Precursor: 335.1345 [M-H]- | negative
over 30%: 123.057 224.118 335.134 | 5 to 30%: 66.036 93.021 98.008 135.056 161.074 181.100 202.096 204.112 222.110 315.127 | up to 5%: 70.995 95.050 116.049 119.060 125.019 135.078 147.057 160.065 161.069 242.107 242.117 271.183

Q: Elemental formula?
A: C16H21FN4OS
Q: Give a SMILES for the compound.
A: Cc1nc(CN2CC(F)CC2CN(C)C(=O)c2cc[nH]c2)cs1
Q: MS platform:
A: Bruker timsTOF Pro 2
Q: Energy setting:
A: 40 eV
Q: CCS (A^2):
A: 178.4
